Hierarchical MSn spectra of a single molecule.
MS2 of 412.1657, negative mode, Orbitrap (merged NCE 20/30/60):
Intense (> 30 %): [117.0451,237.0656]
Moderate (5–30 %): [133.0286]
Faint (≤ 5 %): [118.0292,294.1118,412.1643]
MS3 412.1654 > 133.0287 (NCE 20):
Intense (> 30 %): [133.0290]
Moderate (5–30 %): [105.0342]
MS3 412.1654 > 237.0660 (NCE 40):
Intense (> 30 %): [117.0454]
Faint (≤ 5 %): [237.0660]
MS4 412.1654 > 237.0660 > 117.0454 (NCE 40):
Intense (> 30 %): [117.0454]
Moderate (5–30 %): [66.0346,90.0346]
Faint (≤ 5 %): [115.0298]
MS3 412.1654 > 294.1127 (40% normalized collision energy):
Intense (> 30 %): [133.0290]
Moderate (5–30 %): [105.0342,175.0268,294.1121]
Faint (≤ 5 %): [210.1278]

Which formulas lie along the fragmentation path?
C25H22N3O3- -(C17H17N3O)-> C8H5O2-
C25H22N3O3- -(C11H13NO)-> C14H9N2O2- -(C7H4O2)-> C7H5N2-
C25H22N3O3- -(C7H6N2)-> C18H16NO3-
ADDUCT	[M-H]-
FORMULA	C25H23N3O3
SMILES	CCc1cccc(C)c1NC(=O)COc1ccccc1C(=O)Nc1ccc(C#N)cc1
